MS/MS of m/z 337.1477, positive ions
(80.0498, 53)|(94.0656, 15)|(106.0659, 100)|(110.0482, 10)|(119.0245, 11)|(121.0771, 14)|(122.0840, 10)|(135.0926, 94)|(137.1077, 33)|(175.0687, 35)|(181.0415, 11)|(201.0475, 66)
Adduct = [M+H]+
Candidate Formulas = C16H18F2N4O2 (+1.9 ppm), C17H27Cl2FO (-5.6 ppm), C22H16N4 (+8.7 ppm); 56 CHNOPSFCl formulas within 10 ppm
Formula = C16H18F2N4O2
Rdbe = 9
Smiles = N(C)(C(=O)Nc1cccc(OCC(F)F)n1)C(C)c1ccncc1
Instrument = Bruker timsTOF Pro 2
Collision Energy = 40 eV
Ccs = 177.7
